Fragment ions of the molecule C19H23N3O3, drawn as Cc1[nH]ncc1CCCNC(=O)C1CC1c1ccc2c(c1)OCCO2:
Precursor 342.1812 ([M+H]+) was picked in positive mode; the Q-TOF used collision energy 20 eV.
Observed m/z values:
{"ms2": [[140.119,185],[175.076,72],[203.071,1000],[342.182,414]]}
